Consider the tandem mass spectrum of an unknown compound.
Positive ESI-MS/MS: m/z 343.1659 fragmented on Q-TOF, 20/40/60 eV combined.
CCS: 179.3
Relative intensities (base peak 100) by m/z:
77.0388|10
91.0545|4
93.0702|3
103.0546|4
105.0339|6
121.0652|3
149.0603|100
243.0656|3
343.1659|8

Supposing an [M+H]+ ion, M works out to 343.1659 - 1.0073 = 342.1586 Da.
formula_candidates=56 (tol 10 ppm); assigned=C19H22N2O4; error=+1.9 ppm; rdbe=10
Peak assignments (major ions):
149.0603 C9H9O2+, loss of C10H14N2O2
105.0339 C7H5O+, loss of C12H18N2O3
103.0546 C8H7+, loss of C11H16N2O4
91.0545 C7H7+, loss of C12H16N2O4; benzyl/tropylium
77.0388 C6H5+, loss of C13H18N2O4; phenyl
Each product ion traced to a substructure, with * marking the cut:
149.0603 *Cc1cccc2c1OCCO2
Identified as O=C(c1ccoc1)N1CCC(NCc2cccc3c2OCCO3)CC1 (molecular formula C19H22N2O4).
